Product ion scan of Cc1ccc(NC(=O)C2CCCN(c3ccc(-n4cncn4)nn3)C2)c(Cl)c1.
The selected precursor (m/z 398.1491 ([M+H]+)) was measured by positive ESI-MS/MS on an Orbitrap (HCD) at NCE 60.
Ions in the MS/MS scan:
idx | Mass | rel_int
---: | ---: | ---:
1 | 42.0339 | 27
2 | 53.0386 | 32
3 | 65.0386 | 6
4 | 67.0542 | 100
5 | 94.0651 | 57
6 | 95.0492 | 6
7 | 137.0460 | 13
8 | 140.0263 | 4
9 | 164.0568 | 57
10 | 174.0778 | 5
11 | 175.0729 | 18
12 | 189.0885 | 5
13 | 192.0575 | 4
14 | 199.0728 | 6
15 | 201.0885 | 23
16 | 202.1090 | 9
17 | 212.0933 | 3
18 | 229.1198 | 31
19 | 239.1041 | 13
20 | 257.1146 | 11
